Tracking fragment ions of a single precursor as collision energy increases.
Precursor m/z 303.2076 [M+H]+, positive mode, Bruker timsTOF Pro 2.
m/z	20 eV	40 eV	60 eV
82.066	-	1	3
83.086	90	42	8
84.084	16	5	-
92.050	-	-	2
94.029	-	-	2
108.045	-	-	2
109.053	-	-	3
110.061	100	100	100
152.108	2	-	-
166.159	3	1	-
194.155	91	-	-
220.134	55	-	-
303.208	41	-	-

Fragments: 194.155 C12H20NO+, 110.061 C6H8NO+, 83.086 C6H11+
Formula: C18H26N2O2
Smiles: Cc1cnccc1OC1CCN(C(=O)C(C)(C)C2CC2)CC1
